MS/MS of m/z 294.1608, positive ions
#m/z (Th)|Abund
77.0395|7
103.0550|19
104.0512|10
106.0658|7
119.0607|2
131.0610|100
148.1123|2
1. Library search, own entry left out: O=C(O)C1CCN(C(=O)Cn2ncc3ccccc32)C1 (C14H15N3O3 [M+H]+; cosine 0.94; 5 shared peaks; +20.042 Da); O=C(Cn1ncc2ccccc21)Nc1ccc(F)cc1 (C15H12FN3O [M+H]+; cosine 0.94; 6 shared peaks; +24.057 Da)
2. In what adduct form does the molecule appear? [M+H]+
3. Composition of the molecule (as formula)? C18H19N3O
4. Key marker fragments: 77.0395 = phenyl
5. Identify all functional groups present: amide, benzene ring, pyrazole
6. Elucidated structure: CC(C)N(C(=O)Cn1ncc2ccccc21)c1ccccc1
7. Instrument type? Bruker timsTOF Pro 2
8. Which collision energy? 40 eV
9. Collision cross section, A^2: 168.5
